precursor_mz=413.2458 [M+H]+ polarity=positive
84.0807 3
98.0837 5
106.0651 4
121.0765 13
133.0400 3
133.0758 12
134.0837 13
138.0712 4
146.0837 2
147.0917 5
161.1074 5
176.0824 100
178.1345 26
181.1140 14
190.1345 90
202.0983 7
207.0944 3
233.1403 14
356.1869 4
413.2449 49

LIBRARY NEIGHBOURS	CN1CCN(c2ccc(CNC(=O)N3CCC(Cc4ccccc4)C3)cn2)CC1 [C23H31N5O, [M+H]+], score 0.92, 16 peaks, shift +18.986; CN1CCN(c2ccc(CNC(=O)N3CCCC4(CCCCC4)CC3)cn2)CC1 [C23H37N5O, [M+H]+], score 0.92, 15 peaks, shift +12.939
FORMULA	C22H29FN6O
FRAGMENTS	233.1403 C12H17N4O+; 202.0983 C11H12N3O+; 181.1140 C10H14FN2+; 176.0824 C9H10N3O+; 161.1074 C10H13N2+; 147.0917 C9H11N2+; 133.0758 C8H9N2+; 121.0765 C7H9N2+
SMILES	CN1CCN(c2ccc(CNC(=O)N3CCN(c4ccccc4F)CC3)cn2)CC1
NAME	4-(2-fluorophenyl)-N-{[6-(4-methylpiperazin-1-yl)pyridin-3-yl]methyl}piperazine-1-carboxamide
INSTRUMENT	Bruker timsTOF Pro 2
COLLISION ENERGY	20/40/60 eV combined
CCS	204.2
